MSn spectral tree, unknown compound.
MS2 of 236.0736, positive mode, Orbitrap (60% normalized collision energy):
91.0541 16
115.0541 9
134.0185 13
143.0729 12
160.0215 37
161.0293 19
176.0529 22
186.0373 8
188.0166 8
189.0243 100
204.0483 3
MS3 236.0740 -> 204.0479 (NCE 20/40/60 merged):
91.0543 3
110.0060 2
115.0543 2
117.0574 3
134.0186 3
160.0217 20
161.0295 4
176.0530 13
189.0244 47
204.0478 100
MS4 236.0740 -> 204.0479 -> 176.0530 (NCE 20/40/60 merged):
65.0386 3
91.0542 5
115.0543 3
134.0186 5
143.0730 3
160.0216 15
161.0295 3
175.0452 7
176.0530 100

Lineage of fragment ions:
C12H14NO2S+ -(CH4O)-> C11H10NOS+ -(CO)-> C10H10NS+
Q: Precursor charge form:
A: [M+H]+
Q: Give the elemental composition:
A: C12H13NO2S
Q: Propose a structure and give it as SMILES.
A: c1(C)ccc(C)n1-c1ccsc1C(=O)OC
